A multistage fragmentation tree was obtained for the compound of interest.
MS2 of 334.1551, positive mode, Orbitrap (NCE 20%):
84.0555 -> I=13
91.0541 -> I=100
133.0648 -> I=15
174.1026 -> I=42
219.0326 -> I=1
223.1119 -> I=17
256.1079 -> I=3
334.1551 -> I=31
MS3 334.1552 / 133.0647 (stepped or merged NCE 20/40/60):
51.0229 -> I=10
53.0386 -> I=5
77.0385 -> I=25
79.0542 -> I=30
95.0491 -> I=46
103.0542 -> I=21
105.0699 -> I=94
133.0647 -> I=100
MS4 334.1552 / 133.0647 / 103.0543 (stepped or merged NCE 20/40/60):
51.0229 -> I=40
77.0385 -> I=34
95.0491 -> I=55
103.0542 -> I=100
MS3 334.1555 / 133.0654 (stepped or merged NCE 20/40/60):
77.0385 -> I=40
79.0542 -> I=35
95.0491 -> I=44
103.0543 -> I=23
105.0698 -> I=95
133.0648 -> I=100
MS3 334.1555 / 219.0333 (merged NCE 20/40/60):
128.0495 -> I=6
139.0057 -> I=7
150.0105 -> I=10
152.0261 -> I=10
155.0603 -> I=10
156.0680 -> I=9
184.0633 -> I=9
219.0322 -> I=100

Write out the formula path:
C20H20N3O2+, minus C11H11N3O gives C9H9O+, minus CH2O gives C8H7+
Question: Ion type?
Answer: [M+H]+
Question: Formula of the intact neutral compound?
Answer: C20H19N3O2
Question: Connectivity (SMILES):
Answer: O=C(Nc1cnn(Cc2ccccc2)c1)C1CCOc2ccccc21
